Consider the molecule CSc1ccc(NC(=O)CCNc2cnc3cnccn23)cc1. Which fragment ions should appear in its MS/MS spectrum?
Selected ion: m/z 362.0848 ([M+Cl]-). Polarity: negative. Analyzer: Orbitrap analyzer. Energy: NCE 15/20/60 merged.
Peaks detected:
- 66.0343; 39
- 123.0141; 676
- 138.0376; 451
- 180.0482; 81
- 326.1078; 999
- 362.0840; 113
